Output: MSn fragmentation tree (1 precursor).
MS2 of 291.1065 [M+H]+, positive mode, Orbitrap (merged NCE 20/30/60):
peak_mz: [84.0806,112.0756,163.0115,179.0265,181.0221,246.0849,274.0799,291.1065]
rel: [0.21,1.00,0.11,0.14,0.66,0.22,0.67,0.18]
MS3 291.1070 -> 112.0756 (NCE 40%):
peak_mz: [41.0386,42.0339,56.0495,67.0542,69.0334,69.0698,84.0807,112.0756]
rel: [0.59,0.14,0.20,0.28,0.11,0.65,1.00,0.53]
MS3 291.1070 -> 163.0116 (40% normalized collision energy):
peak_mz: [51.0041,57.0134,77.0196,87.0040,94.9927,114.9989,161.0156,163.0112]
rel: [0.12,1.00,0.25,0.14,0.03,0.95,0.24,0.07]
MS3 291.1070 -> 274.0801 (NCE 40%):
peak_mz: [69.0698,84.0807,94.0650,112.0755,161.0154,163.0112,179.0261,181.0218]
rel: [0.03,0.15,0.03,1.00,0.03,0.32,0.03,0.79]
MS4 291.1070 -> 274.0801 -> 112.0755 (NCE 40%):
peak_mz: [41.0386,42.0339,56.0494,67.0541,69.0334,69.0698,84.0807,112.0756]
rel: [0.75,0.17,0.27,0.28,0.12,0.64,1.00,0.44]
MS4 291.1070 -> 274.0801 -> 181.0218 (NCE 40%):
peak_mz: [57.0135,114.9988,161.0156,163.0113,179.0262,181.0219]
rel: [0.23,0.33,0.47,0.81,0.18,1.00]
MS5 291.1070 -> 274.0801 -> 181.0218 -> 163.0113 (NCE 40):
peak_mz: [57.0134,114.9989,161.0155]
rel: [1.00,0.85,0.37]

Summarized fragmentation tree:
C11H14F3N4O2+ -(C5H4F3N3O)-> C6H10NO+
C11H14F3N4O2+ -(C6H12N2O)-> C5H2F3N2O+
C11H14F3N4O2+ -(H3N)-> C11H11F3N3O2+ -(C5HF3N2O)-> C6H10NO+
Top-ranked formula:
C11H13F3N4O2
Predicted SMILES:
NC(=O)C1CCCN(C(=O)c2cc(C(F)(F)F)[nH]n2)C1
